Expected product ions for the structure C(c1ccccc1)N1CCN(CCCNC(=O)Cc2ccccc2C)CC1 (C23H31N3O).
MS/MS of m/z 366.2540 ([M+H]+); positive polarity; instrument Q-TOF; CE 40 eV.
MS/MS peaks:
91.055 [12]
99.092 [3]
105.070 [38]
134.097 [7]
189.139 [2]
190.123 [100]
217.170 [3]
366.255 [3]
